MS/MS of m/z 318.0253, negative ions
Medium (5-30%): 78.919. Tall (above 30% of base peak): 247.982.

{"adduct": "[M-H]-", "formula": "C14H14BrN3O", "fragments": "247.982 C10H7BrN3-, 78.919 Br-", "diagnostic_ions": "78.919 = bromide", "name": "(1s,3s)-3-{[2-(4-bromophenyl)pyrimidin-4-yl]amino}cyclobutan-1-ol", "smiles": "OC1CC(Nc2ccnc(-c3ccc(Br)cc3)n2)C1", "instrument": "Bruker timsTOF Pro 2", "collision_energy": "20/40/60 eV combined", "ccs": "166.1"}
